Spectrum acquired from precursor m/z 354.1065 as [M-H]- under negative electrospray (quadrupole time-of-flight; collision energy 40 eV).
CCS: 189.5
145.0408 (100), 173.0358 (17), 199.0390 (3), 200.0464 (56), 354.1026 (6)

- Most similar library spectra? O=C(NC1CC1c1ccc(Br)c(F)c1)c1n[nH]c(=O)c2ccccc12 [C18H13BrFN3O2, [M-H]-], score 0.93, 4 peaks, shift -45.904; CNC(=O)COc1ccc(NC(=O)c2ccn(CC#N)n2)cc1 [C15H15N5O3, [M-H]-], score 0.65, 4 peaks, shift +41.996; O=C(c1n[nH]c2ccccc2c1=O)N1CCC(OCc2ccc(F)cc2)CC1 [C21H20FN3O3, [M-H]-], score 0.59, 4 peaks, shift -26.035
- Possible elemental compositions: C12H15F2N9S (-0.4 ppm), C19H15F2N3O2 (+1.5 ppm), C18H20ClF2NO2 (-3.6 ppm), C10H19ClFN7O4 (-9.4 ppm); 89 CHNOPSFCl formulas within 10 ppm
- Molecular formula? C19H15F2N3O2
- Major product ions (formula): 200.0464 C10H6N3O2-; 173.0358 C9H5N2O2-; 145.0408 C8H5N2O-
- Which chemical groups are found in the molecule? amide; benzene ring; aryl fluoride
- What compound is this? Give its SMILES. O=C(c1n[nH]c(=O)c2ccccc12)N1CC(Cc2ccc(F)c(F)c2)C1
- Identify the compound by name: 4-{3-[(3,4-difluorophenyl)methyl]azetidine-1-carbonyl}-1,2-dihydrophthalazin-1-one
